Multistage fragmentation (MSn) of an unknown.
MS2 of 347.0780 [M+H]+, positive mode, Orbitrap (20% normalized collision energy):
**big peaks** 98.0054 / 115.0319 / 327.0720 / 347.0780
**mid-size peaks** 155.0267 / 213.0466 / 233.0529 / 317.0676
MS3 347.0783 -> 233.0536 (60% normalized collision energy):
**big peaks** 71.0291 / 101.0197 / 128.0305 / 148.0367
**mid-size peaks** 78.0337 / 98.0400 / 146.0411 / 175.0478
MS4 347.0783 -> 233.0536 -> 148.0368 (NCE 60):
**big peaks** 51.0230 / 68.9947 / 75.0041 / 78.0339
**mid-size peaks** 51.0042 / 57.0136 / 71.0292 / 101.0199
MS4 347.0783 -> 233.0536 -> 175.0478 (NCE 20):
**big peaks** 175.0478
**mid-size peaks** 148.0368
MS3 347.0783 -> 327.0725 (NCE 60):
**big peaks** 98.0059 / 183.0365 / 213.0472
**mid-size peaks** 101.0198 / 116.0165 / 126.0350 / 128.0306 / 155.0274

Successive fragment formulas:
C13H14F3N4O2S+ -(C4H6N2S)-> C9H8F3N2O2+ -(C2H2O2)-> C7H6F3N2+
C13H14F3N4O2S+ -(FH)-> C13H13F2N4O2S+
FORMULA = C13H13F3N4O2S
SMILES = O=C(Cn1nc(C(F)(F)F)c2c1CCOC2)NCc1nccs1
